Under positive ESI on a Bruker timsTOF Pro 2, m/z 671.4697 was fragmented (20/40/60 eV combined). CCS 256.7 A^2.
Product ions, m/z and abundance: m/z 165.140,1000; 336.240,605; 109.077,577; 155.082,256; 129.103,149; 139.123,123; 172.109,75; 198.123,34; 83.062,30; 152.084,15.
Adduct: [2M+H]+
Formula: C17H29N5O2
Smiles: Cc1nn(C(C)(C)C)cc1C(C)NC(=O)NCC(=O)N1CCCC1
Name: 1-[1-(1-tert-butyl-3-methyl-1H-pyrazol-4-yl)ethyl]-3-[2-oxo-2-(pyrrolidin-1-yl)ethyl]urea
